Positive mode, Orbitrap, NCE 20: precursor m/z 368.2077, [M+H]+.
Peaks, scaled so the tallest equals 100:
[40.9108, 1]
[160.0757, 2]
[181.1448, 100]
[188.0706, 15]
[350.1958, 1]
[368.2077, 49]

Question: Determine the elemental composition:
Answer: C20H25N5O2
Question: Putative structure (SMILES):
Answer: CCn1cnnc1C1CCN(C(=O)Cc2c[nH]c3ccc(OC)cc23)CC1
